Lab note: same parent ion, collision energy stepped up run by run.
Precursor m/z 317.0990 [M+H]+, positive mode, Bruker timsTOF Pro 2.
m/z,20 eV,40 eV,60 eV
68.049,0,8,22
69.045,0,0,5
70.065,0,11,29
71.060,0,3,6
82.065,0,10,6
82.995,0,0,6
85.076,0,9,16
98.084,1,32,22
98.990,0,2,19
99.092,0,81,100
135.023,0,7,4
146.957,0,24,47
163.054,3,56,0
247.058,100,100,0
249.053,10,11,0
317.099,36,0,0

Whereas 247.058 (C9H15N2O2S2+) is the most intense fragment under gentle conditions, 99.092 (C5H11N2+) prevails under harsh ones.
Fragment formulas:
247.058 C9H15N2O2S2+; 146.957 C4H3O2S2+; 99.092 C5H11N2+; 98.084 C5H10N2+; 82.065 C5H8N+; 70.065 C4H8N+; 68.049 C4H6N+
Assigned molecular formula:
C13H20N2O3S2
Write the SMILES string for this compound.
CC(C)C(=O)N1CCCN(S(=O)(=O)c2cccs2)CC1
